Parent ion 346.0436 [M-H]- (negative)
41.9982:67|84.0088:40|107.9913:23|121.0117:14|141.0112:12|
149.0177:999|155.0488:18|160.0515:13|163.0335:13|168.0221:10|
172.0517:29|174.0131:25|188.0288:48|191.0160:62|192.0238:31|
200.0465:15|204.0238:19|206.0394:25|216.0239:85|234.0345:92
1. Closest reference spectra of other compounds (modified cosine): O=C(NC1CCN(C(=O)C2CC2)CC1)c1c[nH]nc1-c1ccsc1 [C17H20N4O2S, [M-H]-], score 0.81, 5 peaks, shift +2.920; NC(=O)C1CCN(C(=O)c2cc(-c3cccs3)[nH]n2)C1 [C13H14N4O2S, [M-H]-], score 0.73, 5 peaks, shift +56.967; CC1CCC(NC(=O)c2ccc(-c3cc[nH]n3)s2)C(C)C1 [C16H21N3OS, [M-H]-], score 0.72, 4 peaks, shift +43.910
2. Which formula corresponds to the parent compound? C16H14ClN3O2S
3. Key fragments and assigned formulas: 234.0345 C10H8N3O2S-; 216.0239 C10H6N3OS-; 192.0238 C8H6N3OS-; 191.0160 C8H5N3OS-; 188.0288 C9H6N3S-; 149.0177 C7H5N2S-; 84.0088 C3H2NO2-; 41.9982 CNO-
4. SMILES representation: C(NC(=O)c1cn[nH]c1-c1ccsc1)C(O)c1cccc(Cl)c1
5. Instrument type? Orbitrap ID-X
6. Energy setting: NCE 45%
